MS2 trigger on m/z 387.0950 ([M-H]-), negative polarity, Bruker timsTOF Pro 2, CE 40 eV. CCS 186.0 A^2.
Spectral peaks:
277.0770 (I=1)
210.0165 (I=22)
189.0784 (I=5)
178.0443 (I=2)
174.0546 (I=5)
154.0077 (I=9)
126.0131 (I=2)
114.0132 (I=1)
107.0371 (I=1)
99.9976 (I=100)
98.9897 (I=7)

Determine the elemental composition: C18H20N4O2S2
Which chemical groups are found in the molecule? amide, methoxy, thioether, benzene ring, thiophene
Compound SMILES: COc1ccccc1NC(=O)C(C)Sc1nncn1CCc1cccs1
